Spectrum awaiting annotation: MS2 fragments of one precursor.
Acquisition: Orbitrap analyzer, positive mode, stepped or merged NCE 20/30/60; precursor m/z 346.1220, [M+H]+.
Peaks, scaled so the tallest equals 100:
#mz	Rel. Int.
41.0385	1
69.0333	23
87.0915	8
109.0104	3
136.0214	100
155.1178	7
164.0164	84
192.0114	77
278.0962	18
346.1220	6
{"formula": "C17H19N3O3S", "groups": "amide, benzene ring, piperazine, thiazole", "smiles": "O=C(Cn1c(=O)sc2ccccc21)N1CCN(C(=O)C2CC2)CC1"}
